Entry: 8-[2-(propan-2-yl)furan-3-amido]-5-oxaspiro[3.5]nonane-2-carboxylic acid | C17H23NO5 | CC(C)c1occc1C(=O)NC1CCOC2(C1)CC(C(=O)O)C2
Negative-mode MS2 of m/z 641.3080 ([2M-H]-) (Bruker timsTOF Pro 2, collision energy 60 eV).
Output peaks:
mz:320.1517 ab:100 (C17H22NO5-)
mz:276.1615 ab:9 (C16H22NO3-)
mz:246.1507 ab:18 (C15H20NO2-)
mz:210.0775 ab:4 (C10H12NO4-)
mz:178.0871 ab:9 (C10H12NO2-)
mz:167.0710 ab:5 (C9H11O3-)
mz:152.0718 ab:49 (C8H10NO2-)
mz:109.0664 ab:2 (C7H9O-)
CCS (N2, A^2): 262.8
